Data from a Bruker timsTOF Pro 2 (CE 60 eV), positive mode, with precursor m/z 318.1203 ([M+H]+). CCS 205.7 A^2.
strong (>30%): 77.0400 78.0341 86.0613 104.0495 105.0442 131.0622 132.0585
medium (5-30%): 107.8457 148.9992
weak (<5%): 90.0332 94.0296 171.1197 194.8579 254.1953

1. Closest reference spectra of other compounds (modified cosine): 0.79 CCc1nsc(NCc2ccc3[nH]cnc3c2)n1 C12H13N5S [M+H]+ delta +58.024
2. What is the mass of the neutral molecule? 317.1124
3. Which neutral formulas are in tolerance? C11H16FN5O5 (-1.7 ppm), C14H15N5O4 (+2.0 ppm), C10H22F2N3O2PS (-2.6 ppm), C13H19NO8 (+6.2 ppm); 47 CHNOPSFCl formulas within 10 ppm
4. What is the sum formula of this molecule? C14H15N5O4
5. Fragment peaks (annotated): 104.0495 C7H6N+; 86.0613 C4H8NO+; 78.0341 C5H4N+
6. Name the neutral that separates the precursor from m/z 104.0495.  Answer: C7H10N4O4
7. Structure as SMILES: O=C(O)C1COCCN1C(=O)Cc1ccc(-n2cnnn2)cc1
